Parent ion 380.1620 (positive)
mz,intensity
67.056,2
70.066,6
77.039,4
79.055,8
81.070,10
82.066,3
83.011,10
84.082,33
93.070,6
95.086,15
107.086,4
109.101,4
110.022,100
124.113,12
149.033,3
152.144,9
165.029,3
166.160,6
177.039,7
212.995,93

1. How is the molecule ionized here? [M+H]+
2. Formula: C16H24F3N3O2S
3. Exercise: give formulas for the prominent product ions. 212.995 C5H4F3N2O2S+, 152.144 C10H18N+, 124.113 C8H14N+, 95.086 C7H11+, 84.082 C5H10N+, 83.011 C2H2F3+, 81.070 C6H9+, 79.055 C6H7+
4. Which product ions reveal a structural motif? 84.082 = tetrahydropyridinium (piperidine type)
5. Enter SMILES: O=S(=O)(c1cnn(CC(F)(F)F)c1)N1CCCC(C2CCCCC2)C1
6. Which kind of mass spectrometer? Bruker timsTOF Pro 2
7. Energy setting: 60 eV
8. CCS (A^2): 184.2
